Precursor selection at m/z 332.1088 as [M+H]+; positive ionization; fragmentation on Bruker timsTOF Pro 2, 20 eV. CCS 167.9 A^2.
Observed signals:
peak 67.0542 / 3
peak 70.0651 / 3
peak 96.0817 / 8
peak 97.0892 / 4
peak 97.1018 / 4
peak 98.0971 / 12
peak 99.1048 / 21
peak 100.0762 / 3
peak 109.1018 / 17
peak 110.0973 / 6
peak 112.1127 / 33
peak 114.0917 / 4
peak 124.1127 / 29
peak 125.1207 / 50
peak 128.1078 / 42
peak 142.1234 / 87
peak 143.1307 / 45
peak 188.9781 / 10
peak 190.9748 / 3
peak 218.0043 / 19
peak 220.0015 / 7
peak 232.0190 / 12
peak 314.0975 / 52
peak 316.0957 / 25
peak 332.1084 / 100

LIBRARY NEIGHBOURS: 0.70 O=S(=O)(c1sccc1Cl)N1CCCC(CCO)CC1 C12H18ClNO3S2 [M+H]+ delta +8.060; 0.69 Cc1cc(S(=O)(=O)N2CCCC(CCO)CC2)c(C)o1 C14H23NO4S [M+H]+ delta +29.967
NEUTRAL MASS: 331.1009
FORMULA: C15H22ClNO3S
FRAGMENTS: 314.0975 C15H21ClNO2S+, 143.1307 C8H17NO+, 142.1234 C8H16NO+, 128.1078 C7H14NO+, 125.1207 C8H15N+, 124.1127 C8H14N+, 112.1127 C7H14N+, 99.1048 C6H13N+
GROUPS: alcohol, sulfonamide, benzene ring, aryl chloride
NAME: 2-[1-(2-chloro-6-methylbenzenesulfonyl)azepan-4-yl]ethan-1-ol
SMILES: Clc1cccc(C)c1S(=O)(=O)N1CCCC(CCO)CC1
